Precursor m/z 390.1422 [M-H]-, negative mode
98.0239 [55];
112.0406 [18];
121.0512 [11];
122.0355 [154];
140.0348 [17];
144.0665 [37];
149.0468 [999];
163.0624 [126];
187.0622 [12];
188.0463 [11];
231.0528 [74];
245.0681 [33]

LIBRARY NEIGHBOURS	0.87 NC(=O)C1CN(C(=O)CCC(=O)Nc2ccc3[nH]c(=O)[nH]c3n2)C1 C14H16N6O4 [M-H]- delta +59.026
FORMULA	C17H21N5O6
PRECURSOR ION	C17H20N5O6-
FRAGMENTS	231.0528 C10H7N4O3-, 163.0624 C7H7N4O-, 149.0468 C6H5N4O-, 144.0665 C6H10NO3-, 98.0239 C4H4NO2-
SMILES	COC(=O)C1CC(O)CN(C(=O)CCC(=O)Nc2ccc3[nH]c(=O)[nH]c3n2)C1
INSTRUMENT	Bruker timsTOF Pro 2
COLLISION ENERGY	40 eV
CCS	191.0
